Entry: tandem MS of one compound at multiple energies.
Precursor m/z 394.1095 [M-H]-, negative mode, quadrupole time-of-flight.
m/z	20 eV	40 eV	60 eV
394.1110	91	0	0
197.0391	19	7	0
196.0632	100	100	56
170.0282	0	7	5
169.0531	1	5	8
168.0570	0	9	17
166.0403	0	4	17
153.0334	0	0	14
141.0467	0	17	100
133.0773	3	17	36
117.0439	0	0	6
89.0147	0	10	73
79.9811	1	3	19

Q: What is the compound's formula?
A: C18H17N7O2S
Q: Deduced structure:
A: Cc1cc(CNc2ccc3nnc(-c4ccccn4)n3n2)ccc1S(N)(=O)=O
